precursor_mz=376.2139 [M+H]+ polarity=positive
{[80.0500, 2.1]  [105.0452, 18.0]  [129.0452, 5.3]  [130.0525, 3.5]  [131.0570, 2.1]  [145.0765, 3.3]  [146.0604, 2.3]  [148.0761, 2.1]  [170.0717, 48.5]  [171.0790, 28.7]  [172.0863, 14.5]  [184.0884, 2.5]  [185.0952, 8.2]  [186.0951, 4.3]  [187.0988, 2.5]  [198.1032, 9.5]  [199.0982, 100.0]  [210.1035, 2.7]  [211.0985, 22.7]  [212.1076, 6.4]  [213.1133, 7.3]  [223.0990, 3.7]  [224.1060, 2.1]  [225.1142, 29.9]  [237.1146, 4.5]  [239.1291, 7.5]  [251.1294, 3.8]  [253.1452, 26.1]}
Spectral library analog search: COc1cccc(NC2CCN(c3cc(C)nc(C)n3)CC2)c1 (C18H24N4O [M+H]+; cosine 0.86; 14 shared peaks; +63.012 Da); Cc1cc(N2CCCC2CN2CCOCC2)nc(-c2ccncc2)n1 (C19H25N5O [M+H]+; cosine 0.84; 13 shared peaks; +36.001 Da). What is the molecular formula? C22H25N5O. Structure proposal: COc1cccc(NC2CCN(c3cc(C)nc(-c4cccnc4)n3)CC2)c1. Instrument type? Bruker timsTOF Pro 2. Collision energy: 60 eV. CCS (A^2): 204.2.
